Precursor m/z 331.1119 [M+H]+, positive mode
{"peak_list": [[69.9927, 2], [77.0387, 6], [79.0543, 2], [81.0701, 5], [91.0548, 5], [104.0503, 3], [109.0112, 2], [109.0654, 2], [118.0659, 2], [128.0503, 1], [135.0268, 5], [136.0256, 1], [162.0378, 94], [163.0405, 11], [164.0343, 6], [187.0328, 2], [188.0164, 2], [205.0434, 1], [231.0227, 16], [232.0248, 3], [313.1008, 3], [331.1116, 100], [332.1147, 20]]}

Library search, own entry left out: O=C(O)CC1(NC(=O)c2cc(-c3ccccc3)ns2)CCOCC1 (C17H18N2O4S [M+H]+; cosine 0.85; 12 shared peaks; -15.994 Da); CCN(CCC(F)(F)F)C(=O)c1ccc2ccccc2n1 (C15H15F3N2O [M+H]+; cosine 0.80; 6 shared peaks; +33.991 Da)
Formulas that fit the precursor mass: C17H18N2O3S (+2.5 ppm), C12H25Cl2N2O2P (+4.7 ppm), C14H22N2O3S2 (-7.8 ppm), C9H17ClF2N6O3 (+8.3 ppm), C14H20Cl2N4O (+9.7 ppm); 75 CHNOPSFCl formulas within 10 ppm
Neutral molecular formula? C17H18N2O3S
Assign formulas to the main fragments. 162.0378 C9H8NS+; 104.0503 C7H6N+; 91.0548 C7H7+; 81.0701 C6H9+; 77.0387 C6H5+
Neutral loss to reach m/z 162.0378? C8H11NO3
Anything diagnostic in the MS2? 77.0387 = phenyl
Deduced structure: O=C(NC1CCCCC1C(=O)O)c1cc(-c2ccccc2)ns1
Instrument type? Bruker timsTOF Pro 2
Which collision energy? stepped 20/40/60 eV
Collision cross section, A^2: 182.4
